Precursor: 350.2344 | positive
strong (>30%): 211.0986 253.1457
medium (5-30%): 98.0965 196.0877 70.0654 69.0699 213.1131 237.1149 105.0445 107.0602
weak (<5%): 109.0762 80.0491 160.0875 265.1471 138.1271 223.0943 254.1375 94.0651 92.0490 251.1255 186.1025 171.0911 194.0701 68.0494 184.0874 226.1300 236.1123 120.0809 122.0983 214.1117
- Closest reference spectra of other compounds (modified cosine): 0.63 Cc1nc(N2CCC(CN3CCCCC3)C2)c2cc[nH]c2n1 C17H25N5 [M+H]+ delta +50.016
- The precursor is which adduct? [M+H]+
- Neutral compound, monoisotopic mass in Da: 349.2266
- Possible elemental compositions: C21H27N5 (+1.4 ppm), C18H28FN5O (-1.9 ppm), C13H31N7O2S (+3.2 ppm), C17H33ClFN3O (-7.1 ppm); 19 CHNOPSFCl formulas within 10 ppm
- Which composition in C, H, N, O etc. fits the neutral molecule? C21H27N5
- Which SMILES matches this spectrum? c1cncc(-c2nc3c(c(NCC4CCN4C4CCCC4)n2)CCC3)c1
- MS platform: Bruker timsTOF Pro 2
- Which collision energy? 60 eV
- Collision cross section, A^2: 181.6
